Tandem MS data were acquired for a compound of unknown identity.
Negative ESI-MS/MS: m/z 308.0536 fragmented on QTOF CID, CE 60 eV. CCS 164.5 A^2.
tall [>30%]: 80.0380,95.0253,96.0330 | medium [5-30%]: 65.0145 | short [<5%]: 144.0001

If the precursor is [M-H]-, then M = 308.0536 + 1.0073 = 309.0609 Da.
66 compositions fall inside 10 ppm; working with C13H15N3O2S2 (+1.0 ppm; RDBE 8).
Sub-formulas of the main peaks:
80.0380 C4H4N2-, loss of C9H10NO2S2
65.0145 C3HN2-, loss of C10H13NO2S2
Correct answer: Cc1ncc(S(=O)(=O)N2c3ccccc3SCC2C)[nH]1 with formula C13H15N3O2S2
